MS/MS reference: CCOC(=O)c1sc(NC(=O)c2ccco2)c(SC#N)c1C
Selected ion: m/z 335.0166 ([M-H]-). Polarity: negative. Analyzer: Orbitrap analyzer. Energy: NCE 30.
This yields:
strong (>30%): 240.0027 [C9H8N2O2S2-]
medium (5-30%): 126.9858; 166.9742 [C6H3N2S2-]; 261.9867 [C11H6N2O2S2-]; 335.0153 [C14H11N2O4S2-]
weak (<5%): 152.9890; 262.9945 [C11H7N2O2S2-]; 271.0717; 288.9736 [C12H5N2O3S2-]; 306.9843 [C12H7N2O4S2-]
